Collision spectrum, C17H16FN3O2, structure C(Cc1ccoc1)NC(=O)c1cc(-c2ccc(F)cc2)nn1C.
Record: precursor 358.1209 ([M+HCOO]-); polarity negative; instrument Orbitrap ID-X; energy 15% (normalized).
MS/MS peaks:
44.9981,39.9 / 175.0680,5.4 / 312.1157,100.0
